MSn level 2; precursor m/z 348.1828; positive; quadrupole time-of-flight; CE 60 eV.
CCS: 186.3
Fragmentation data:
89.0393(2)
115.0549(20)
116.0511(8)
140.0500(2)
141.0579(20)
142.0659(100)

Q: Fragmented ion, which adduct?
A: [M+H]+
Q: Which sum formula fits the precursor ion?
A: C20H22N5O+
Q: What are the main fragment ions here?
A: 142.0659 C10H8N+, 141.0579 C10H7N+
Q: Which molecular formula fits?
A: C20H21N5O
Q: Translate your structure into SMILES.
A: Cc1cnc(C(=O)N2CCN(Cc3cccc4cccnc34)CC2)cn1
